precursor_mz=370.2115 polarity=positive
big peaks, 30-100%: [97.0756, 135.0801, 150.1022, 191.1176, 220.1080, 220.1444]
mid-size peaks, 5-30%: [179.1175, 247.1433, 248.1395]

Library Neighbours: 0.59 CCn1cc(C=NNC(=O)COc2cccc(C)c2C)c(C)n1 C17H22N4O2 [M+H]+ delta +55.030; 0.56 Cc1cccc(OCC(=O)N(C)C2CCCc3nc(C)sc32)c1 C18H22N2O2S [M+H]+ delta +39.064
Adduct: [M+H]+
Formula: C21H27N3O3
Precursor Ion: C21H28N3O3+
Fragments: 220.1444 C12H18N3O+, 220.1080 C11H14N3O2+, 191.1176 C11H15N2O+, 150.1022 C8H12N3+, 135.0801 C9H11O+
Smiles: C1CC2CCN(C(=O)COc3cc(C)ccc3C)C12c1nnc(C(C)C)o1
Instrument: Orbitrap ID-X
Collision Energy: NCE 30
